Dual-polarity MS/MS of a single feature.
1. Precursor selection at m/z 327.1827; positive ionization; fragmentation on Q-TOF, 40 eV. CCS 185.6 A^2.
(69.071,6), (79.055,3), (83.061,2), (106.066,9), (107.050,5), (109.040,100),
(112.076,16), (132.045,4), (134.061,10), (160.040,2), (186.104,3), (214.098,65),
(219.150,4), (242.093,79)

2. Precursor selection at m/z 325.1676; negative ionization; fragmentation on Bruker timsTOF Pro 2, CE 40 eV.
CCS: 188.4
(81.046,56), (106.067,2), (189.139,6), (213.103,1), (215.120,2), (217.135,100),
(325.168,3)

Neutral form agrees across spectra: 326.1754 from 327.1827 as [M+H]+; 326.1749 from 325.1676 as [M-H]-.
formula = C18H22N4O2
fragments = from the [M-H]- precursor, 217.135 C13H17N2O-, 189.139 C12H17N2-, 81.046 C4H5N2-
smiles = Cc1ccc(NC(=O)c2cn[nH]c2C)cc1C(=O)N1CCCCC1
